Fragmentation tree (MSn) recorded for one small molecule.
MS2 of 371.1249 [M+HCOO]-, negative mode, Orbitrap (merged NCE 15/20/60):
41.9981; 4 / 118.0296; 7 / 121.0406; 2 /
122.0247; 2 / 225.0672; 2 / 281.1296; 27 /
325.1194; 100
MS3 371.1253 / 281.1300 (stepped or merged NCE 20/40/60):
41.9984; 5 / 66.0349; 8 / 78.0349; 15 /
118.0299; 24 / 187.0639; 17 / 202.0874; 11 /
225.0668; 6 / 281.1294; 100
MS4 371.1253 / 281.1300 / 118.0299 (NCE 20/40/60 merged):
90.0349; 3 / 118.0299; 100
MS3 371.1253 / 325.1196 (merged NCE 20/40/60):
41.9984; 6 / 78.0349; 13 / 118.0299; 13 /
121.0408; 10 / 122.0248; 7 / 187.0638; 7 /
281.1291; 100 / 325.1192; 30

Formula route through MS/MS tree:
C19H19N2O6-, minus C2H2O4 gives C17H17N2O2-, minus C10H13NO gives C7H4NO-
C19H19N2O6-, minus CH2O2 gives C18H17N2O4-
Molecular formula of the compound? C18H18N2O4. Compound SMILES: C(NC(=O)c1cc(C(=O)O)ccn1)(c1ccc(OC)cc1)C1CC1.
